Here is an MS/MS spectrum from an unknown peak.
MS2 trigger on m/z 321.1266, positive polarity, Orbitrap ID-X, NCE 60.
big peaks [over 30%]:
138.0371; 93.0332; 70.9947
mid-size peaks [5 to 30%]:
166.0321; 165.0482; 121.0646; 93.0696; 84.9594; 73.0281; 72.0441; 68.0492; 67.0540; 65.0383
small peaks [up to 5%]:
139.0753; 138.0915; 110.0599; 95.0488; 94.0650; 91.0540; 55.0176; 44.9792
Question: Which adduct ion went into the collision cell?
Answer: [M+H]+
Question: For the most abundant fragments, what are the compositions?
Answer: 166.0321 C8H8NOS+, 165.0482 C8H9N2S+, 138.0371 C7H8NS+, 121.0646 C8H9O+, 93.0332 C6H5O+, 73.0281 C3H5O2+, 72.0441 C3H6NO+, 67.0540 C5H7+
Question: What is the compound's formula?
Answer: C16H20N2O3S
Question: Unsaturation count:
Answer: 8
Question: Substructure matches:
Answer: carboxylic acid, amide, thiazole
Question: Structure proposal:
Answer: O=C(Cc1csc(C2CC2)n1)NC1C2CCC(C2)C1C(=O)O
